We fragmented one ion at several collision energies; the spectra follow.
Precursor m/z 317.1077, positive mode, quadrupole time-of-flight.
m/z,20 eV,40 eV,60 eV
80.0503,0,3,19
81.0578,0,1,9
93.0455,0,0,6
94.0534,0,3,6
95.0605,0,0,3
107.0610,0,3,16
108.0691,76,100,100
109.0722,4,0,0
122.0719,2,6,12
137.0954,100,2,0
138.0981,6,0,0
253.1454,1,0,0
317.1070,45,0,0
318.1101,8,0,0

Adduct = [M+H]+
Fragments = 122.0719 C6H8N3+, 108.0691 C6H8N2+, 107.0610 C6H7N2+, 80.0503 C5H6N+
Formula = C15H16N4O2S
Smiles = Cc1ccc(C#N)cc1S(=O)(=O)Nc1cccnc1N(C)C
Name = 5-cyano-N-[2-(dimethylamino)pyridin-3-yl]-2-methylbenzene-1-sulfonamide
